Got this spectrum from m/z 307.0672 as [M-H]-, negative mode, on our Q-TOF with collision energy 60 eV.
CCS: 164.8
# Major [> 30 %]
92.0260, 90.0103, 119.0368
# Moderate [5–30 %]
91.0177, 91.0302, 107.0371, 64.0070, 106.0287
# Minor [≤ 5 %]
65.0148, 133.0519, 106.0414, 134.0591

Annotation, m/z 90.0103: C4N3-. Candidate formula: C13H13FN4O2S. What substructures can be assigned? aniline nitrogen; nitrile; sulfonamide; benzene ring; pyrazole; aryl fluoride. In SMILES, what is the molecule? CCn1ncc(C#N)c1NS(=O)(=O)Cc1cccc(F)c1.
